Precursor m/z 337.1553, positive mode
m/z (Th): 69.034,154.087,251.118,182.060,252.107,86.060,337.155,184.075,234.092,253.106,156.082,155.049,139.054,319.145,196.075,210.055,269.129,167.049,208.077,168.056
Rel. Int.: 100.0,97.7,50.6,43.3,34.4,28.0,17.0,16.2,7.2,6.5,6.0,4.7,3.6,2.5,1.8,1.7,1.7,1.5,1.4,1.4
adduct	[M+H]+
candidate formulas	C11H22FN6O3P (+1.5 ppm), C20H20N2O3 (+1.9 ppm), C14H21N6O2P (+4.9 ppm), C11H25N6O2PS (-5.1 ppm), C12H25ClN6OS (-5.6 ppm); 52 CHNOPSFCl formulas within 10 ppm
formula	C20H20N2O3
precursor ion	C20H21N2O3+
fragments	251.118 C16H15N2O+, 154.087 C8H12NO2+, 69.034 C4H5O+
smiles	C1CC1C(=O)NCCCC(=O)Nc1ccc2c(c1)oc1ccccc12
instrument	Bruker timsTOF Pro 2
collision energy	stepped 20/40/60 eV
ccs	189.2
